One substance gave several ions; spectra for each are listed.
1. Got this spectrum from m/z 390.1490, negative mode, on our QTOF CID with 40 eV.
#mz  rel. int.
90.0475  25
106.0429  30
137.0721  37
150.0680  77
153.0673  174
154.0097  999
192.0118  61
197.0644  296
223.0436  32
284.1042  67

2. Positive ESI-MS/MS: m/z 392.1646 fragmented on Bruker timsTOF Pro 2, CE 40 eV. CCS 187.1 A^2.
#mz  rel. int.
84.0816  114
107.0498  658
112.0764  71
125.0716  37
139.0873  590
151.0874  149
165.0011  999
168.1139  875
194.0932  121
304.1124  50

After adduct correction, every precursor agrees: 391.1563 from 390.1490 as [M-H]-, 391.1573 from 392.1646 as [M+H]+.
FORMULA	C19H25N3O4S
FRAGMENTS	from the [M-H]- precursor, 223.0436 C11H11O3S-; 197.0644 C10H13O2S-; 192.0118 C9H6NO2S-; 150.0680 C7H8N3O-; 137.0721 C7H9N2O-
SMILES	Cc1noc(C2CCCN(C(=O)Cc3ccc(S(=O)(=O)C(C)C)cc3)C2)n1
NAME	1-[3-(3-methyl-1,2,4-oxadiazol-5-yl)piperidin-1-yl]-2-[4-(propane-2-sulfonyl)phenyl]ethan-1-one
